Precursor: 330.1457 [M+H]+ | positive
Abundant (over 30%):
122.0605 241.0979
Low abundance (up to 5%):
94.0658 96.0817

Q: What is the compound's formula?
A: C17H19N3O4
Q: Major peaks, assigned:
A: 241.0979 C14H13N2O2+, 122.0605 C7H8NO+, 94.0658 C6H8N+
Q: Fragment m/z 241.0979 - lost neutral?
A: C3H7NO2
Q: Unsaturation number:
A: 10
Q: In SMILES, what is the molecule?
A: Cc1ccc(C(=O)Nc2ccc(C(=O)NCCC(=O)O)cc2)n1C
Q: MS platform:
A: Bruker timsTOF Pro 2
Q: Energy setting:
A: 20/40/60 eV combined
Q: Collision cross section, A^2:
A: 188.3
